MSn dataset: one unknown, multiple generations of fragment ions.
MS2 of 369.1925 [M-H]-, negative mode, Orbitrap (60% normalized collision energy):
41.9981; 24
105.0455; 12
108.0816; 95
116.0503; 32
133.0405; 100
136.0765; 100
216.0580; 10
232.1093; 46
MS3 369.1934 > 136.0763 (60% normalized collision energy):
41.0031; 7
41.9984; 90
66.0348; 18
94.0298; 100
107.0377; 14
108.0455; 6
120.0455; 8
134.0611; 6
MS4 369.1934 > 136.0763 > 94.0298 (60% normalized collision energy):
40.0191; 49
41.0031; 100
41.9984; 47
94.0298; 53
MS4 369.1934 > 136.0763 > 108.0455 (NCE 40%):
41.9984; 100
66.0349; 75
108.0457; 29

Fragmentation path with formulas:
C20H25N4O3- -(C12H15N3O2)-> C8H10NO- -(C3H6)-> C5H4NO-
C20H25N4O3- -(C12H15N3O2)-> C8H10NO- -(C2H4)-> C6H6NO-
Proposed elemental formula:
C20H26N4O3
Output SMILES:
CC(C)c1cc(C(=O)Nc2ccc(NC(=O)CCN(C)C)cc2)cc(=O)[nH]1
